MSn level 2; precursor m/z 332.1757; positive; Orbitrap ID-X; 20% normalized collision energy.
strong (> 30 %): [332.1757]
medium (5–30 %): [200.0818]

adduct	[M+H]+
formula	C21H21N3O
fragments	200.0818 C11H10N3O+
groups	amide; benzene ring; pyridine
smiles	Cc1ccc(C(C)NC(=O)c2ccc(-c3cccnc3)nc2)c(C)c1
